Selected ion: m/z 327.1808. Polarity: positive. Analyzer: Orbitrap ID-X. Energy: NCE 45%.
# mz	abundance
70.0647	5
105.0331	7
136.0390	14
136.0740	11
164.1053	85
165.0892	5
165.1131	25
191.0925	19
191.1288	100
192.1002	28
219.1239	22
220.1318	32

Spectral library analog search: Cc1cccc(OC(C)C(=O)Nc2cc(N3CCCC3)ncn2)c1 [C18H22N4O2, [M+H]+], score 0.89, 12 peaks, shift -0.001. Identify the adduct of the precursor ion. [M+H]+. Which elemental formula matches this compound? C18H22N4O2. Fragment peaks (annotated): 220.1318 C11H16N4O+, 191.1288 C10H15N4+, 164.1053 C8H12N4+. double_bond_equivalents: 10. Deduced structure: c1cccc(C(CNc2oc(CC)nc2C#N)N2CCOCC2)c1. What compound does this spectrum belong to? 2-ethyl-5-{[2-(morpholin-4-yl)-2-phenylethyl]amino}-1,3-oxazole-4-carbonitrile.
